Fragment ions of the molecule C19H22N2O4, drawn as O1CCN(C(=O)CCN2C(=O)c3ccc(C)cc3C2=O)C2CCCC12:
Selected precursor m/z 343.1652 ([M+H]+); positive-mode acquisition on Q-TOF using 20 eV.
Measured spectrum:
strong (>30%): 174.0553 [C10H8NO2+] 216.0663 [C12H10NO3+] 343.1661 [C19H23N2O4+]
medium (5-30%): 128.1075 [C7H14NO+]
Ion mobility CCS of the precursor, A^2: 184.6
